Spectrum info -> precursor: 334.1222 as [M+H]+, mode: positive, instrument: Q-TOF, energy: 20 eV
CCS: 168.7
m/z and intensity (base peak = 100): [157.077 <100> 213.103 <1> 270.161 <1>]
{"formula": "C16H19N3O3S", "smiles": "CC(C(=O)NC1CC1)S(=O)(=O)Cc1ccc(-n2cccn2)cc1"}
